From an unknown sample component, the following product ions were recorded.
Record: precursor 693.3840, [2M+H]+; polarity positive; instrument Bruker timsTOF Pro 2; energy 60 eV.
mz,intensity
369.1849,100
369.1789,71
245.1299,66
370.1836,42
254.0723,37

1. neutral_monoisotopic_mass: 346.1893
2. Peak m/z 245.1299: C14H17N2O2+
3. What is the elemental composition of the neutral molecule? C19H26N2O4
4. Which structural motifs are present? carboxylic acid; amide; benzene ring; piperazine
5. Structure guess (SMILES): CC(C)(C)C(=O)N1CCN(C(=O)CCc2ccc(C(=O)O)cc2)CC1
6. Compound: 4-{3-[4-(2,2-dimethylpropanoyl)piperazin-1-yl]-3-oxopropyl}benzoic acid
